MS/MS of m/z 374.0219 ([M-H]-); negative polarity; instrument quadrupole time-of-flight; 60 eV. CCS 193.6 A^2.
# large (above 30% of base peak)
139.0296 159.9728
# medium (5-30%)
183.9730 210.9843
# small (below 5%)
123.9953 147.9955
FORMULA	C16H11Cl2N5O2
SMILES	NC(=O)c1cccc(NC(=O)c2ccn(-c3ccc(Cl)c(Cl)c3)n2)n1
NAME	6-[1-(3,4-dichlorophenyl)-1H-pyrazole-3-amido]pyridine-2-carboxamide
